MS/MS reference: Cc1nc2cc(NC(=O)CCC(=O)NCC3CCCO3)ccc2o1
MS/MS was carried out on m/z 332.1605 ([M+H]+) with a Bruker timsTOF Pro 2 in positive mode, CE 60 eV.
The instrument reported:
big peaks, >30%: [147.0562 [C8H7N2O+],108.0452 [C6H6NO+]]
mid-size peaks, 5-30%: [149.0715 [C8H9N2O+],100.0397 [C4H6NO2+],106.0292 [C6H4NO+],91.0185,134.0607 [C8H8NO+],132.0453 [C8H6NO+],85.0657 [C5H9O+],84.0815 [C5H10N+],175.0509 [C9H7N2O2+],185.0720 [C11H9N2O+],80.0504 [C5H6N+],84.0450 [C4H6NO+],106.0658 [C7H8N+]]
small peaks, <5%: [161.0711 [C9H9N2O+],231.0761 [C12H11N2O3+],175.0880 [C10H11N2O+],112.0402 [C5H6NO2+],190.0494]
Collision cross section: 188.4
